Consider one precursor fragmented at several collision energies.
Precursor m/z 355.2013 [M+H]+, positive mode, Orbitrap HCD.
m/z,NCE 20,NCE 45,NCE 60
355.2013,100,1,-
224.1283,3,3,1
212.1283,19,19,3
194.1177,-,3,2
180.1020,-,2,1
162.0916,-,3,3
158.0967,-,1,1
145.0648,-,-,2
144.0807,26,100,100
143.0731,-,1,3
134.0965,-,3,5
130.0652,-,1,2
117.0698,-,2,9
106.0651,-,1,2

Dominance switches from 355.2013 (C21H27N2O3+) to 144.0807 (C10H10N+) across the collision energy range.
FRAGMENTS	212.1283 C11H18NO3+, 144.0807 C10H10N+
FORMULA	C21H26N2O3
NP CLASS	Alkaloids / Tryptophan alkaloids
SMILES	COC(=O)C1C(O)CCC2CN3CCc4c([nH]c5ccccc45)C3CC21
MAIN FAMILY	Apocynaceae
